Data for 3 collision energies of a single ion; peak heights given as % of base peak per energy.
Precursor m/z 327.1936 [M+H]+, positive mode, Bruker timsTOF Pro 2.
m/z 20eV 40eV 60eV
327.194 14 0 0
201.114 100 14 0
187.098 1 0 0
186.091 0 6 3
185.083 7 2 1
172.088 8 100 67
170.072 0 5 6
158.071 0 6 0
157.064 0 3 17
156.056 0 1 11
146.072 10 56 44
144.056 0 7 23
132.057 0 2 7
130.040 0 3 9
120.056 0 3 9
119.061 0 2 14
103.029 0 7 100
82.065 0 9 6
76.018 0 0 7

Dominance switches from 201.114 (C11H13N4+) to 103.029 (C6H3N2+) across the collision energy range.
{"fragments": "201.114 C11H13N4+; 172.088 C10H10N3+; 156.056 C9H6N3+; 146.072 C8H8N3+; 144.056 C8H6N3+; 119.061 C7H7N2+; 103.029 C6H3N2+", "formula": "C17H22N6O", "smiles": "CC(C)(C)c1nc(CN2CCN(c3cc(C#N)ccn3)CC2)no1"}
